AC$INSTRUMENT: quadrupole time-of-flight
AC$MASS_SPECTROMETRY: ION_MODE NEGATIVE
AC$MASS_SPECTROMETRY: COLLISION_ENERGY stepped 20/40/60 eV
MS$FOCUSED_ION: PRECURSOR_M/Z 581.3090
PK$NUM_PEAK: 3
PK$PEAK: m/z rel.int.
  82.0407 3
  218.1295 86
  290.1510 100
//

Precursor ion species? [2M-H]-. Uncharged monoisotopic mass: 291.1583. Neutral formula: C15H21N3O3. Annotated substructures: carboxylic acid; amide; pyrazole. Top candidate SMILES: CC1CC2CC2CC1C(=O)Nc1ccn(CCC(=O)O)n1.
